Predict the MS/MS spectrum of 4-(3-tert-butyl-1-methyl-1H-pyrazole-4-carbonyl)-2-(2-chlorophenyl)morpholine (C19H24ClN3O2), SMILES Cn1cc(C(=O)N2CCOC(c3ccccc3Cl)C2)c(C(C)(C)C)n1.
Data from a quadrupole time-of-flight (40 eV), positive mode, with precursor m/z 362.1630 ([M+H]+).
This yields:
70.0294 5
82.0294 16
83.0610 5
109.0401 100
111.0560 3
123.0557 4
147.0919 3
155.0264 3
165.1027 71
180.0583 3
196.0530 3
198.0685 4
219.0688 20
237.0802 3
306.1011 7
362.1637 32
Ion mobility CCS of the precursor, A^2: 186.5
